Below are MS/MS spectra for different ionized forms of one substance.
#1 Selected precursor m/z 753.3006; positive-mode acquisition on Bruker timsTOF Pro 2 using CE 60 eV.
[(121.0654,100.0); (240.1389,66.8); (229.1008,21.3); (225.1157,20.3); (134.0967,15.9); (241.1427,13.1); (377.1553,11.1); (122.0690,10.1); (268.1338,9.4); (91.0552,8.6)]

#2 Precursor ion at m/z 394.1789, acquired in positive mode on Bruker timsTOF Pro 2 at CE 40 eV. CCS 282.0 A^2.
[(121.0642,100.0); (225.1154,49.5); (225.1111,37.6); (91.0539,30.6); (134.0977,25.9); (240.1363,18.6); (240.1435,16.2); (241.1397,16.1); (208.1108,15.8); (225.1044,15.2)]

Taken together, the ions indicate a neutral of 376.1467 from 753.3006 as [2M+H]+, 376.1451 from 394.1789 as [M+NH4]+.
{"formula": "C19H24N2O4S", "fragments": "from the [M+NH4]+ precursor, 225.1044 C11H17N2OS+, 134.0977 C9H12N+, 121.0642 C8H9O+, 91.0539 C7H7+", "smiles": "COc1ccccc1CC(=O)Nc1cc(S(=O)(=O)N(C)C)cc(C)c1C", "name": "N-[5-(dimethylsulfamoyl)-2,3-dimethylphenyl]-2-(2-methoxyphenyl)acetamide"}
